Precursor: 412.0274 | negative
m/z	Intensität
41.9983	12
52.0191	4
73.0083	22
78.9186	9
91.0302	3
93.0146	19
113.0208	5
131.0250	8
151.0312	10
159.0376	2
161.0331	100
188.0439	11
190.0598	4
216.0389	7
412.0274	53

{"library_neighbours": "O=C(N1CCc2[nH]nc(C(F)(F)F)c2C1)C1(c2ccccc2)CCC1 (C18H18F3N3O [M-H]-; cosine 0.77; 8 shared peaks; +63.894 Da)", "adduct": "[M-H]-", "neutral_mass": "413.0351", "formula": "C17H15BrF3N3O", "smiles": "O=C(N1CCc2[nH]nc(C(F)(F)F)c2C1)C1(c2ccc(Br)cc2)CC1", "instrument": "Orbitrap ID-X, MSn scans merged into one pseudo-MS2", "collision_energy": "NCE 20/40/45/60 merged"}
